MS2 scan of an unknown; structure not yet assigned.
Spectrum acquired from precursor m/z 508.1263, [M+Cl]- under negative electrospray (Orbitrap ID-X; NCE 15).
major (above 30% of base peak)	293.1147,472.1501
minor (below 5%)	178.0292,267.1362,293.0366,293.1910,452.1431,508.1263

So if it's [M+Cl]-, the molecule itself is 508.1263 - 34.9694 = 473.1569 Da.
formula_candidates=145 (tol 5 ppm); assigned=C22H19F4N7O; error=-3.9 ppm; rdbe=15
Consistent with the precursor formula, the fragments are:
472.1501 C22H18F4N7O-, loss of hydrogen chloride (ClH)
267.1362 C14H15N6-, loss of C8H4ClF4NO
The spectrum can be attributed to AD80, C22H19F4N7O, CC(C)n1nc(-c2ccc(NC(=O)Nc3cc(C(F)(F)F)ccc3F)cc2)c2c(N)ncnc21.
